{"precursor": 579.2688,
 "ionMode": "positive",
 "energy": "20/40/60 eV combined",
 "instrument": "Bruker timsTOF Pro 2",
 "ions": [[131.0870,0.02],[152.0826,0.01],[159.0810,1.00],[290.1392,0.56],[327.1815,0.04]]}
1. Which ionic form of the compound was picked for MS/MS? [2M+H]+
2. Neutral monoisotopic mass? 289.1314
3. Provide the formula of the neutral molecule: C16H19NO4
4. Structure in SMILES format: O=C(O)C1COCCN1C(=O)c1ccc2c(c1)CCCC2
